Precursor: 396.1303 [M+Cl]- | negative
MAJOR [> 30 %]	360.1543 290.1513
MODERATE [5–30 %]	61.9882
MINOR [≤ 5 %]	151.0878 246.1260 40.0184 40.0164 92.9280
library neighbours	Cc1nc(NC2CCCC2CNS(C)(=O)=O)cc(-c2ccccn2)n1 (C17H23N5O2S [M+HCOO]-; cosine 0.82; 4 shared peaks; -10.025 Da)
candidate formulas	C16H22F3N3O3 (-1.2 ppm), C19H21F2N3O2 (+2.0 ppm), C11H20FN9O4 (-3.7 ppm), C19H24FN3OS (-4.2 ppm); 32 CHNOPSFCl formulas within 5 ppm
formula	C16H22F3N3O3
groups	amide; alcohol; pyrazole; trifluoromethyl
smiles	CC1Cc2c(C(=O)NC3CCC(O)(C(F)(F)F)CC3)n[nH]c2C(C)O1
instrument	Orbitrap ID-X
collision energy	30% (normalized)
